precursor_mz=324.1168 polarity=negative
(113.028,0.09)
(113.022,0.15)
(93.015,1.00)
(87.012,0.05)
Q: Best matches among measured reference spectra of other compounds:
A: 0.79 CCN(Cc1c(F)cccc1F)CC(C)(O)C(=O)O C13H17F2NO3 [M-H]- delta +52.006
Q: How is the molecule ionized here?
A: [M-H]-
Q: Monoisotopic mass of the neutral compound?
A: 325.1238
Q: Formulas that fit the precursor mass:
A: C7H19ClF3N7O2 (0.0 ppm), C15H17F2N3O3 (+0.9 ppm), C20H20ClNO (+2.3 ppm), C11H24N3O4PS (+4.8 ppm), C16H24NO2PS (-7.6 ppm); 46 CHNOPSFCl formulas within 10 ppm
Q: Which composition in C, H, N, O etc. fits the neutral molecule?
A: C15H17F2N3O3
Q: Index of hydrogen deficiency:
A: 8
Q: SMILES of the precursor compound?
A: N1(C(=O)CCCNC(=O)c2ccc(F)cc2F)CCNC(=O)C1
Q: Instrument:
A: Bruker timsTOF Pro 2
Q: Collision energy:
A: 60 eV
Q: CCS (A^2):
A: 172.3
